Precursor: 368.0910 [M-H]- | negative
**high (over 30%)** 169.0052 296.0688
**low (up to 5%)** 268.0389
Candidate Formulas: C17H20ClNO6 (+1.0 ppm), C11H23F3NO5PS (-1.1 ppm), C14H17FN5O4P (-5.3 ppm), C17H10F3N7 (+8.9 ppm); 123 CHNOPSFCl formulas within 10 ppm
Formula: C17H20ClNO6
Fragments: 296.0688 C14H15ClNO4-; 268.0389 C12H11ClNO4-; 169.0052 C8H6ClO2-
Smiles: O=C(O)CCN(C(=O)c1cc(Cl)c2c(c1)OCCO2)C1CCOCC1
Instrument: Bruker timsTOF Pro 2
Collision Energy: 40 eV
Ccs: 196.4
